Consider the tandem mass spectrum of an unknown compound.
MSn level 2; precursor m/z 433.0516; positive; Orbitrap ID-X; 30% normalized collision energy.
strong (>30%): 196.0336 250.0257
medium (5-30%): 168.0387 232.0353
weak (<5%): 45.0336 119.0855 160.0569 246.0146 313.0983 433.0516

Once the [M+H]+ adduct is accounted for, M = 433.0516 - 1.0073 = 432.0443 Da.
Formula: C14H14ClF5N4O2S, -0.7 ppm, RDBE 7 (one of 171 candidates at 5 ppm).
Explained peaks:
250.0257 C8H7F3N3OS+, loss of C6H8ClF2NO
232.0353 C8H8F2N3OS+, loss of C6H7ClF3NO
196.0336 C7H9ClF2NO+, loss of C7H6F3N3OS
168.0387 C6H9ClF2N+, loss of C8H6F3N3O2S
Substructures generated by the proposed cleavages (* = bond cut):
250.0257 *Cc1c(C(F)(F)F)nc2sc(COC)nn12
196.0336 *CN1CC(CC(F)(F)Cl)CC1=O
Annotated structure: Padsevonil (C14H14ClF5N4O2S), COCc1nn2c(CN3CC(CC(F)(F)Cl)CC3=O)c(C(F)(F)F)nc2s1
